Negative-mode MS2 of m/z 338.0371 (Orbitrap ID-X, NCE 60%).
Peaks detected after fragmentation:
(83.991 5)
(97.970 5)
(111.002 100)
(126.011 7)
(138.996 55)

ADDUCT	[M-H]-
FORMULA	C14H14ClN3O3S
FRAGMENTS	111.002 C4H3N2S-
SMILES	CCOC(=O)c1sc(NC(=O)Nc2cccc(Cl)c2)nc1C
